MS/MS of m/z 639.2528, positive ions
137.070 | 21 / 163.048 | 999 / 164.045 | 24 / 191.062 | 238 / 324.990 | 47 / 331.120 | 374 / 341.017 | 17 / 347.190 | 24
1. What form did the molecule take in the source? [2M+Na]+
2. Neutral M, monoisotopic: 308.1307
3. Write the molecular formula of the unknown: C14H20N4O2S
4. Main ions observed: 331.120 C14H20N4NaO2S+; 191.062 C8H12N2NaS+; 163.048 C6H8N2NaO2+
5. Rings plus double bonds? 7
6. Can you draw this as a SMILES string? O=C(NC1CCN(C)C1=O)NC(c1nc(C)cs1)C1CC1
7. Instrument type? Bruker timsTOF Pro 2
8. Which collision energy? 60 eV
9. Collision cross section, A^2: 241.0
